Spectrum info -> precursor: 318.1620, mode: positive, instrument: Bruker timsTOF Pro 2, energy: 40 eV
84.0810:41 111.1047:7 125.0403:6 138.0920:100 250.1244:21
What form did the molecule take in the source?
[M+H]+
Candidate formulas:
C17H20FN3O2 (+2.4 ppm), C16H25ClFNO2 (-3.3 ppm), C9H24FN5O4S (+4.5 ppm), C12H21ClFN7 (+5.1 ppm), C12H23N5O3S (+8.1 ppm); 31 CHNOPSFCl formulas within 10 ppm
Q: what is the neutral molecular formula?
C17H20FN3O2
Can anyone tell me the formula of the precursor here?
C17H21FN3O2+
Interpreted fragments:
250.1244 C14H17FNO2+; 125.0403 C7H6FO+; 111.1047 C7H13N+; 84.0810 C5H10N+
What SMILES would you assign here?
O(CCC(=O)N1CCCC1Cn1cccn1)c1cccc(F)c1
What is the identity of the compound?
3-(3-fluorophenoxy)-1-{2-[(1H-pyrazol-1-yl)methyl]pyrrolidin-1-yl}propan-1-one
